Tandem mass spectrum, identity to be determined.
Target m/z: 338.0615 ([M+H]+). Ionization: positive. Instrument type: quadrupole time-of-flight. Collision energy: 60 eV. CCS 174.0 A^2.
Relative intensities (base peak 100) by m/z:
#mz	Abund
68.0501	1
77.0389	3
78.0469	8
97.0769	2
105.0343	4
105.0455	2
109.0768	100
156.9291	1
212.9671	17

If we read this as [M+H]+, the neutral should be 338.0615 - 1.0073 = 337.0542 Da.
Elemental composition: C13H16BrN5O, +1.2 ppm, RDBE 8.
Reading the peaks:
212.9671 C7H6BrN2O+, loss of C6H11N3
109.0768 C6H9N2+, loss of C7H8BrN3O
So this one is 4-bromo-3-cyclopropyl-N-[(4,5-dimethyl-1H-imidazol-2-yl)methyl]-1H-pyrazole-5-carboxamide, C13H16BrN5O, with SMILES Cc1nc(CNC(=O)c2[nH]nc(C3CC3)c2Br)[nH]c1C.
